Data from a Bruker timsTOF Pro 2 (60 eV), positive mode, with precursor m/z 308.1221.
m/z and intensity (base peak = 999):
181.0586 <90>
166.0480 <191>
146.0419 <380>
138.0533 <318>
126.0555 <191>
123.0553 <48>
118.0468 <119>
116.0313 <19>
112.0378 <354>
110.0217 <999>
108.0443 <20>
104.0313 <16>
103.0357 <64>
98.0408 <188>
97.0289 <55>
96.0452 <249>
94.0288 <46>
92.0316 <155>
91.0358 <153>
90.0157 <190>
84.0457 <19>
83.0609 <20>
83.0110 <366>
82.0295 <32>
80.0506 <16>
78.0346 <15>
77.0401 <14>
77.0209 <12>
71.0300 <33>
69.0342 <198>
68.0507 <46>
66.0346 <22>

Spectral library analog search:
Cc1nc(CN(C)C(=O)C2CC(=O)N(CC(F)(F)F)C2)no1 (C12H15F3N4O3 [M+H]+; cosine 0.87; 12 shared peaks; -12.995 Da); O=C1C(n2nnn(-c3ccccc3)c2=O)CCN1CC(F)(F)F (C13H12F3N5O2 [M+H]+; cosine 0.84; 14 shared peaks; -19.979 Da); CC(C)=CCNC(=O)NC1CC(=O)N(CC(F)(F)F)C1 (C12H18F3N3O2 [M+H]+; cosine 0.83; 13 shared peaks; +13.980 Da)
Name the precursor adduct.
[M+H]+
What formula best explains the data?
C12H16F3N3O3
Which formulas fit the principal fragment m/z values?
138.0533 C5H7F3N+, 112.0378 C3H5F3N+, 110.0217 C3H3F3N+, 83.0110 C2H2F3+, 69.0342 C4H5O+
What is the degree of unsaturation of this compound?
5
In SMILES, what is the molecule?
CNC(=O)C1(C(=O)NC2CCN(CC(F)(F)F)C2=O)CC1
